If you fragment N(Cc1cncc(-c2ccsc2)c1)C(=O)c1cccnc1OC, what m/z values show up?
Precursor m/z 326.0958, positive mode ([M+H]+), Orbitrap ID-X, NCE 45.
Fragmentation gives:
SHORT (below 5%): 80.049 147.026 189.048 205.080 308.085. MEDIUM (5-30%): 173.030 326.096. TALL (above 30% of base peak): 136.039 174.037.
